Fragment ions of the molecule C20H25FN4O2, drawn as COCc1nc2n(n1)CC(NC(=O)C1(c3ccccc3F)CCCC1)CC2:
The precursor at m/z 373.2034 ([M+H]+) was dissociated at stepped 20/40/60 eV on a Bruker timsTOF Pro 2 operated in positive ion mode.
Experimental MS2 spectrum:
134.072,100  373.204,88  109.045,41  341.178,40  313.183,40
163.092,24  296.156,8  175.092,4  151.098,3  136.087,3
161.077,3  232.114,3
